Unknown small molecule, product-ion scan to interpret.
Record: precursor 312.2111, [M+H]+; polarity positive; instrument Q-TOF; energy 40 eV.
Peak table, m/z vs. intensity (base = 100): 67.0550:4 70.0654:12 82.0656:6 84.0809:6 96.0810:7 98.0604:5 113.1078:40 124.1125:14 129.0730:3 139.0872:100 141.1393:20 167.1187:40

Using [M+H]+, the arithmetic 312.2111 - 1.0073 gives 311.2038 Da for M.
Mass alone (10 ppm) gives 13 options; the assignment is C16H29N3OS, error +2.2 ppm, RDBE 4.
Assigned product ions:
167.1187 C9H15N2O+, loss of C7H15NS
141.1393 C8H17N2+, loss of C8H13NOS
139.0872 C7H11N2O+, loss of C9H19NS
124.1125 C8H14N+, loss of C8H16N2OS
113.1078 C6H13N2+, loss of C10H17NOS
96.0810 C6H10N+, loss of C10H20N2OS
84.0809 C5H10N+, loss of C11H20N2OS
82.0656 C5H8N+, loss of C11H22N2OS
70.0654 C4H8N+, loss of C12H22N2OS; pyrrolinium (proline/pyrrolidine immonium)
These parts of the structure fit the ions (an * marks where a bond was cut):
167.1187 *C(=O)N1CCC(N2CCCC2)C1
141.1393 *N1CCC(N2CCCC2)C1
124.1125 *CCC(C*)N1CCCC1
70.0654 *N1CCCC1
The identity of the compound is CCSC1CCC(NC(=O)N2CCC(N3CCCC3)C2)C1, formula C16H29N3OS.
